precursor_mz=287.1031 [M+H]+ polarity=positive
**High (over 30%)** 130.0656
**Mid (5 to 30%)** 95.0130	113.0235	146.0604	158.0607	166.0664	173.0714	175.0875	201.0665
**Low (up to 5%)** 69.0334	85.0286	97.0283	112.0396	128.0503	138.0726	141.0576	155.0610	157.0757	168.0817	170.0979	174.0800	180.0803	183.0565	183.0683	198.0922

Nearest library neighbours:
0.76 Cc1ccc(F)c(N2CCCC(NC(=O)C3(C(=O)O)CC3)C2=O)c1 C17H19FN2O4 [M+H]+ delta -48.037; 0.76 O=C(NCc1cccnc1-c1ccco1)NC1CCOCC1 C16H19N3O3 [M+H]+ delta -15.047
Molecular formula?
C15H14N2O4
Detected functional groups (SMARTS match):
carboxylic acid; amide; benzene ring; pyridine
SMILES:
O=C(O)C1(C(=O)NCc2cc(=O)[nH]c3ccccc23)CC1
Instrument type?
Bruker timsTOF Pro 2
CE:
40 eV
Collision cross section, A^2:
166.9
